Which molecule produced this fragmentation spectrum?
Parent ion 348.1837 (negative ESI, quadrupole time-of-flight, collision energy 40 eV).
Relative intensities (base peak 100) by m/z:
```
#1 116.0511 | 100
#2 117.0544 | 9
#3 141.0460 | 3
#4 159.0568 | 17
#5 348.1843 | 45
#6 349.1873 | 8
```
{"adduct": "[M-H]-", "formula": "C20H23N5O", "smiles": "Cc1cc(N2CCC(NC(=O)c3ccc4cc[nH]c4c3)CC2)nc(C)n1", "name": "N-[1-(2,6-dimethylpyrimidin-4-yl)piperidin-4-yl]-1H-indole-6-carboxamide"}
